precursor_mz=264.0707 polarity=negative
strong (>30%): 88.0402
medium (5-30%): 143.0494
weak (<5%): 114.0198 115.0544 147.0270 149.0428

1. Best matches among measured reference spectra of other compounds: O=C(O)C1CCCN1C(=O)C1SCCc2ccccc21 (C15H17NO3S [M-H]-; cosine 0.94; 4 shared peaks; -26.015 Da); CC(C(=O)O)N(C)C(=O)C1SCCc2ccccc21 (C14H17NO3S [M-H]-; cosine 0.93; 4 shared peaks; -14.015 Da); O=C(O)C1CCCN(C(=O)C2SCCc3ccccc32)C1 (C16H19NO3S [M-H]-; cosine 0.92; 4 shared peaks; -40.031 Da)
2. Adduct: [M-H]-
3. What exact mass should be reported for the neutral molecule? 265.0773
4. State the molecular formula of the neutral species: C13H15NO3S
5. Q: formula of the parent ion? C13H14NO3S-
6. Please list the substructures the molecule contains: carboxylic acid; amide; thioether; benzene ring
7. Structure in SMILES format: CC(NC(=O)C1SCCc2ccccc21)C(=O)O
8. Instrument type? Bruker timsTOF Pro 2
9. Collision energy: 40 eV
